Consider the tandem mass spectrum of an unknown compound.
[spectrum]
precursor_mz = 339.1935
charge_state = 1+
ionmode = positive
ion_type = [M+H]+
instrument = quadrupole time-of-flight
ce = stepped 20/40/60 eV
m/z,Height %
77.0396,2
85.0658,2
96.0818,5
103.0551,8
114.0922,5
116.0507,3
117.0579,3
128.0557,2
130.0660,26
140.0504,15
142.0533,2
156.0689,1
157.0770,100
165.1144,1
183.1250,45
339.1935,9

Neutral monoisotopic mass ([M+H]+): 339.1935 - 1.0073 = 338.1862 Da
Even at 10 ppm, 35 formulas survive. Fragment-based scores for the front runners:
C15H23FN6O2 -1.3 ppm, 92%
C18H22N6O +2.1 ppm, 99%
C16H27N4O2P -2.8 ppm, 92%
C15H26N6OS -7.9 ppm, 92%
C18H22N6O accounts for the largest share of fragment intensity and is selected (+2.1 ppm, RDBE 11).
Fragment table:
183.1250 C8H15N4O+, loss of C10H8N2
157.0770 C10H9N2+, loss of C8H14N4O
140.0504 C10H6N+, loss of C8H17N5O
114.0922 C6H12NO+, loss of C12H11N5
96.0818 C6H10N+, loss of C12H13N5O
Fragment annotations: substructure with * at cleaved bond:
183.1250 *N1CCCC(O)(Cn2ccnn2)C1
157.0770 *Cc1c[nH]nc1-c1ccccc1
This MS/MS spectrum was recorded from OC1(Cn2ccnn2)CCCN(Cc2c[nH]nc2-c2ccccc2)C1, which has the formula C18H22N6O.
Other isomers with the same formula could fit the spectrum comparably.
